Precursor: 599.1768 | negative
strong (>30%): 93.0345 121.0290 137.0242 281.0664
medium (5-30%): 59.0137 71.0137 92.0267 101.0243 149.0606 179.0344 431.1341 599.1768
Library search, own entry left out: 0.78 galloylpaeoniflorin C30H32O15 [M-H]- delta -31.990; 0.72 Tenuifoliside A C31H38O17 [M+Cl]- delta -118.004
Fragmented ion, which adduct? [M-H]-
Possible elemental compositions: C30H32O13 (-0.4 ppm), C21H26F2N10O9 (-1.9 ppm), C18H34FN10O6PS2 (+2.5 ppm), C26H40Cl2F2N2O3S2 (+2.5 ppm); 419 CHNOPSFCl formulas within 5 ppm
Assigned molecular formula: C30H32O13
Which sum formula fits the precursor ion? C30H31O13-
Exercise: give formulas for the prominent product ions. 431.1341 C22H23O9-, 281.0664 C13H13O7-, 137.0242 C7H5O3-, 121.0290 C7H5O2-, 93.0345 C6H5O-
Compound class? Prenol lipids
NPClassifier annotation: Terpenoids; Monoterpenoids; Pinane monoterpenoids
Functional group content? ester; phenol; alcohol; glycoside; benzene ring
State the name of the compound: mudanpioside C
Can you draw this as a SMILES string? O=C(OCC1OC(OC23CC4C5(O)CC2(C)OC(O5)C43COC(=O)c2ccccc2)C(O)C(O)C1O)c1ccc(O)cc1
The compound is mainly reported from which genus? Paeonia
Instrument: Orbitrap ID-X, MSn scans merged into one pseudo-MS2
Which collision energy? stepped or merged NCE 20/30/40/60
